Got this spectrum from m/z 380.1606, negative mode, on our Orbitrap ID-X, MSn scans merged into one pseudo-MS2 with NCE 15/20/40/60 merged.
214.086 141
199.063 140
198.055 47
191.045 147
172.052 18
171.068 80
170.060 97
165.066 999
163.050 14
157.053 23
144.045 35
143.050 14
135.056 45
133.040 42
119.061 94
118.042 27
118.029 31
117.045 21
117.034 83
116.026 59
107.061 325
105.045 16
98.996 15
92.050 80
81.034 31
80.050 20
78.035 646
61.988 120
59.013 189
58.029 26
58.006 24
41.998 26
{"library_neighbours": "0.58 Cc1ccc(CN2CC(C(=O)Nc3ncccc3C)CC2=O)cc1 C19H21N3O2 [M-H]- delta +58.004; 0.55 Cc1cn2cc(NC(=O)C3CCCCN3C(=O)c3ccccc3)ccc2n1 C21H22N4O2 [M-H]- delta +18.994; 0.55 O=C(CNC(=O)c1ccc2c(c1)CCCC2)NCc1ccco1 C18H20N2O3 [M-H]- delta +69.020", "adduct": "[M-H]-", "neutral_mass": "381.1689", "candidate_formulas": "C15H24N7O3P (+0.1 ppm), C16H24ClN7O2 (-0.3 ppm), C18H27ClF3NO2 (-1.0 ppm), C21H23N3O4 (-2.6 ppm); 39 CHNOPSFCl formulas within 5 ppm", "formula": "C21H23N3O4", "smiles": "COc1ccc(C2C(C(=O)NCc3ccncc3)OCC(=O)N2C2CC2)cc1"}
